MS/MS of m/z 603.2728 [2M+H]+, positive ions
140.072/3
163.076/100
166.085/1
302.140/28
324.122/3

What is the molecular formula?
C17H19NO4
Groups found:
amide, benzene ring, furan
Give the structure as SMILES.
CC(NC(=O)CCc1ccco1)c1ccc2c(c1)OCCO2
Instrument:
Bruker timsTOF Pro 2
Energy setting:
20/40/60 eV combined
